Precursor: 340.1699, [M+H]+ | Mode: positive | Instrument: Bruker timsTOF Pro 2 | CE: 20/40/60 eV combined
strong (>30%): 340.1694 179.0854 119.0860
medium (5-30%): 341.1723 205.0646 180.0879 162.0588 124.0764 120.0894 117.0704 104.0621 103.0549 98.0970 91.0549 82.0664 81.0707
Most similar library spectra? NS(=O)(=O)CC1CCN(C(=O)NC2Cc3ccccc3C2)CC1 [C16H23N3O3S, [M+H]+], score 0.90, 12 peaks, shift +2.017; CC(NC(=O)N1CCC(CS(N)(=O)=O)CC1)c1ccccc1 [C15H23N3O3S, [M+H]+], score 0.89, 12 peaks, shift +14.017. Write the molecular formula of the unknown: C16H25N3O3S. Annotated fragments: 162.0588 C6H12NO2S+, 119.0860 C9H11+, 117.0704 C9H9+, 98.0970 C6H12N+, 91.0549 C7H7+. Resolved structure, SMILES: CCc1ccccc1CNC(=O)N1CCC(CS(N)(=O)=O)CC1. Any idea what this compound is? N-[(2-ethylphenyl)methyl]-4-(sulfamoylmethyl)piperidine-1-carboxamide.
